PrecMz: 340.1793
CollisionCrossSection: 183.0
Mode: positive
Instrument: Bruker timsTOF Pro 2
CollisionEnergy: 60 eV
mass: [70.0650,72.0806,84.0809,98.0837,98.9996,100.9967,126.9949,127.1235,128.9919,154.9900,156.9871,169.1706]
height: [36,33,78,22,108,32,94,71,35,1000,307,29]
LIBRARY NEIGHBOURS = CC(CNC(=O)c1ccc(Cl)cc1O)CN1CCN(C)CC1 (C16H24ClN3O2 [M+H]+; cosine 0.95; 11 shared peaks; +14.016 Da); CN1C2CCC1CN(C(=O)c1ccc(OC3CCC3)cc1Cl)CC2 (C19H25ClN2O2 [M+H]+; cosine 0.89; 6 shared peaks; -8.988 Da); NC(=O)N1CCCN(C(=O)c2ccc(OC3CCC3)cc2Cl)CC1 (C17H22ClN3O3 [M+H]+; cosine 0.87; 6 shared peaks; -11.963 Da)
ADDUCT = [M+H]+
FORMULA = C17H26ClN3O2
GROUPS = amide; phenol; tertiary amine; benzene ring; piperazine; aryl chloride
SMILES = CCN1CCN(CC(C)CNC(=O)c2ccc(Cl)cc2O)CC1
